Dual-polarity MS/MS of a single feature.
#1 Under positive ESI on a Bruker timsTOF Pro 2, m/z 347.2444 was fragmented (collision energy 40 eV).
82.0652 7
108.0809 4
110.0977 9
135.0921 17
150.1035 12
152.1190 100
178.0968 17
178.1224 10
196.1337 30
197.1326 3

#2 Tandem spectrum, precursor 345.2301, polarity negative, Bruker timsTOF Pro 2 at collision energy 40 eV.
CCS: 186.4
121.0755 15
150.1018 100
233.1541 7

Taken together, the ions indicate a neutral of 346.2371 from 347.2444 as [M+H]+, 346.2374 from 345.2301 as [M-H]-.
{"formula": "C19H30N4O2", "fragments": "from the [M-H]- precursor, 233.1541 C15H21O2-, 150.1018 C8H12N3-, 121.0755 C7H9N2-", "smiles": "c1c[nH]c(C2CCN(C(=O)C3CCOC3CC3CCNCC3)CC2)n1", "name": "4-(1H-imidazol-2-yl)-1-[(2R,3R)-2-[(piperidin-4-yl)methyl]oxolane-3-carbonyl]piperidine"}
